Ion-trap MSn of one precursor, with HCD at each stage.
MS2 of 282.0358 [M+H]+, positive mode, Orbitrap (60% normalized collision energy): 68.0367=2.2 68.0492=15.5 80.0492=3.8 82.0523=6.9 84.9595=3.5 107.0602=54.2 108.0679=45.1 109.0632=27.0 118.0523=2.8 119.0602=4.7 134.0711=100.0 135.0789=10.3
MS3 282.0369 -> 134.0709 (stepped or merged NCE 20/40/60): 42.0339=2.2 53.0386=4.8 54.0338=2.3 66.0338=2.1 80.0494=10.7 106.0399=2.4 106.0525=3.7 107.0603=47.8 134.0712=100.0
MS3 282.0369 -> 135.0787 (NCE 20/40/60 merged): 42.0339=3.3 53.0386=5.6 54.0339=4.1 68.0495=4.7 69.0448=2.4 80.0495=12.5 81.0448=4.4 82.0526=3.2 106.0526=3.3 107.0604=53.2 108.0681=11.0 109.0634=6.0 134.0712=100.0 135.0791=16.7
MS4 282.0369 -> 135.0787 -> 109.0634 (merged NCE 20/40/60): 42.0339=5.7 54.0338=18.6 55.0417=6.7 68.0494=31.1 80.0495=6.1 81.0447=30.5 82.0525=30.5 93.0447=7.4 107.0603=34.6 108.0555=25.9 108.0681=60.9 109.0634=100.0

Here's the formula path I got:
C11H12N3O2S2+ -(C4H4O2S2)-> C7H8N3+
C11H12N3O2S2+ -(C4H3O2S2)-> C7H9N3+ -(C2H2)-> C5H7N3+
Q: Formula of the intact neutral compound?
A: C11H11N3O2S2
Q: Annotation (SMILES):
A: O=S(=O)(Nc1cnc(C2CC2)nc1)c1ccsc1
